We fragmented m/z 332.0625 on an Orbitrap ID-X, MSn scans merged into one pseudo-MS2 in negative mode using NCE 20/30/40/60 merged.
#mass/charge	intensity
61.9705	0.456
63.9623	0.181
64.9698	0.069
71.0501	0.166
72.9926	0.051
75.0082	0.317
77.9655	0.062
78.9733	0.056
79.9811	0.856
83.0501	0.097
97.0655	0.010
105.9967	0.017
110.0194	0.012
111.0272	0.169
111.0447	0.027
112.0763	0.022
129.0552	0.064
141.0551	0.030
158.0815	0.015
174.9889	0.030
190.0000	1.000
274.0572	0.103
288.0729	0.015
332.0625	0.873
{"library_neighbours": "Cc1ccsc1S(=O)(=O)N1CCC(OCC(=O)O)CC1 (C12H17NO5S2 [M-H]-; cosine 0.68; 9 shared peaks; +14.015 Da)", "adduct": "[M-H]-", "candidate_formulas": "C16H16ClN3OS (-1.5 ppm), C13H19NO5S2 (-2.1 ppm), C19H9F2N3O (-4.8 ppm); 38 CHNOPSFCl formulas within 5 ppm", "formula": "C13H19NO5S2", "rdbe": "5", "smiles": "N1(S(=O)(=O)c2cc(C)sc2C)CCC(OCC(=O)O)CC1"}
